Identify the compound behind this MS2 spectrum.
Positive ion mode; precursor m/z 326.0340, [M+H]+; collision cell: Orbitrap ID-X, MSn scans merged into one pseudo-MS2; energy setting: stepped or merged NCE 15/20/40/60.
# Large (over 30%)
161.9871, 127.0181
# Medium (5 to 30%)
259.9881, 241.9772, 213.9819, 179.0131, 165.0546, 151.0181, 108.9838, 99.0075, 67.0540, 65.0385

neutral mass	325.0272
precursor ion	C15H14Cl2NO3+
fragments	259.9881 C10H8Cl2NO3+; 241.9772 C10H6Cl2NO2+; 165.0546 C9H9O3+; 161.9871 C6H6Cl2N+; 127.0181 C9H3O+; 108.9838 C6H2Cl+; 99.0075 C4H3O3+; 65.0385 C5H5+
formula	C15H13Cl2NO3
rdbe	9
groups	carboxylic acid; amide; benzene ring; aryl chloride
smiles	O=C(O)C1C2C=CC(C2)C1C(=O)Nc1ccc(Cl)c(Cl)c1
